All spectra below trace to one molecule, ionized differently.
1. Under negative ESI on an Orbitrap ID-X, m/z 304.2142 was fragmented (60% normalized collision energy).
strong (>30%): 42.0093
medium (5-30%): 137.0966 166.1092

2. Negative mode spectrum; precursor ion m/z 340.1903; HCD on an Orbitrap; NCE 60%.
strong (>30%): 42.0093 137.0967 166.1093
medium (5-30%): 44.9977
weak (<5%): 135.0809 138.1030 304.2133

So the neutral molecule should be 305.2215 from 304.2142 as [M-H]-; 305.2209 from 340.1903 as [M+Cl]-.
{"formula": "C16H27N5O", "fragments": "from the [M+Cl]- precursor, 304.2133 C16H26N5O-, 166.1093 C7H12N5-, 138.1030 C7H12N3-, 137.0967 C9H13O-, 135.0809 C9H11O-", "smiles": "CC1CCCCC1CC(=O)N1CCCC(Cc2nn[nH]n2)C1"}
